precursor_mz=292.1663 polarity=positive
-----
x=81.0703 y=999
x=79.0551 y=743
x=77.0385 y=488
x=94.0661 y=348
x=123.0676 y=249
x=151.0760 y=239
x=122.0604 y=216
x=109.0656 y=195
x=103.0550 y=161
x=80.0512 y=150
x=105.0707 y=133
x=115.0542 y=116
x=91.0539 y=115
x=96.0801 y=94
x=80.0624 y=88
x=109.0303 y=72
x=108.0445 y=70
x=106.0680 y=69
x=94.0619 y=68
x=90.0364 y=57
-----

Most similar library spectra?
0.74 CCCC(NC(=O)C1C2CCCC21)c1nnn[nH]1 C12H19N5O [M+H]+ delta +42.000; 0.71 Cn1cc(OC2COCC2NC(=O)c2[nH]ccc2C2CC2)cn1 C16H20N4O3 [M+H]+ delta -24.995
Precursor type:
[M+H]+
Molecular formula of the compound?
C15H21N3O3
Report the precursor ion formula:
C15H22N3O3+
Assign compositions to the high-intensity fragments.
81.0703 C6H9+; 79.0551 C6H7+; 77.0385 C6H5+
Functional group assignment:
amide, furan
So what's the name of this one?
N-(2-{5-[2-methyl-5-(propan-2-yl)furan-3-yl]-1,2,4-oxadiazol-3-yl}propan-2-yl)acetamide
Structure, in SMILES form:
c1(-c2nc(C(C)(C)NC(C)=O)no2)cc(C(C)C)oc1C
MS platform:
Bruker timsTOF Pro 2
Collision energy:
60 eV
Collision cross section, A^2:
172.4
